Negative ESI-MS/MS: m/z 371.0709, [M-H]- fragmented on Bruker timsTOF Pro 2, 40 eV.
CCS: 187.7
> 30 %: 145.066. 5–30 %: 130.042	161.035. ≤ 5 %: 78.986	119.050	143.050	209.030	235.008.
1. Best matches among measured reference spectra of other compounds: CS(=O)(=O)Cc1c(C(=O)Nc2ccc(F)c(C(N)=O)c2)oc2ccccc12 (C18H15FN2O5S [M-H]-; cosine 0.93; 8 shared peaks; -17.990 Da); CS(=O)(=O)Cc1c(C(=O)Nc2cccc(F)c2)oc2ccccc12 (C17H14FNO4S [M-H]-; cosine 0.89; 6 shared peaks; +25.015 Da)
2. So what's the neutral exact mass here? 372.0780
3. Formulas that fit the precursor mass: C8H20ClF3N6OS2 (+0.3 ppm), C18H16N2O5S (+0.5 ppm), C13H22ClF5S2 (+2.7 ppm), C10H16Cl2F2N8O (-2.8 ppm), C12H18ClF5O5 (+5.1 ppm); 166 CHNOPSFCl formulas within 10 ppm
4. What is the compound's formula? C18H16N2O5S
5. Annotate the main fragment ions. 161.035 C8H5N2O2-, 130.042 C9H6O-
6. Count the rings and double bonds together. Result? 12
7. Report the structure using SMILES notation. CS(=O)(=O)Cc1c(C(=O)Nc2cccc(C(N)=O)c2)oc2ccccc12
8. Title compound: N-(3-carbamoylphenyl)-3-(methanesulfonylmethyl)-1-benzofuran-2-carboxamide
